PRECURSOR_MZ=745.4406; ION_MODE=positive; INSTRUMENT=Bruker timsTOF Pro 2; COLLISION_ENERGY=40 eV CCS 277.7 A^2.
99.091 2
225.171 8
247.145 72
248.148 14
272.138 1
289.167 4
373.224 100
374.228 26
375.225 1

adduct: [2M+H]+
formula: C20H28N4O3
precursor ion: C40H57N8O6+
groups: amide; methoxy; tertiary amine; benzene ring; piperazine
smiles: COc1cccc(CC(=O)N2CCN(Cc3noc(CC(C)C)n3)CC2)c1
